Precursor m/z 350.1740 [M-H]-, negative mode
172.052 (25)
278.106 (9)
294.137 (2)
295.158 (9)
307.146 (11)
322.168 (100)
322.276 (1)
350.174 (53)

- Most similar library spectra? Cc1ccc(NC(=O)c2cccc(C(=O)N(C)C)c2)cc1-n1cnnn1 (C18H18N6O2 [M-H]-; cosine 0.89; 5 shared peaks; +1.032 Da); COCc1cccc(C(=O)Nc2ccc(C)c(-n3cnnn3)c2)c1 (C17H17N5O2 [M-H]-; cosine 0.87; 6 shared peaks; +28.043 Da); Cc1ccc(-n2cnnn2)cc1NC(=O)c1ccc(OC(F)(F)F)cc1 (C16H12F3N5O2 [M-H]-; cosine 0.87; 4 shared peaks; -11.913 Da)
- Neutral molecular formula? C18H21N7O
- Rings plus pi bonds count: 12
- What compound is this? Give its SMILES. CCN(CC)c1ccc(C(=O)Nc2ccc(C)c(-n3cnnn3)c2)cn1
- MS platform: Bruker timsTOF Pro 2
- Collision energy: 20 eV
- Collision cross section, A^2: 196.1
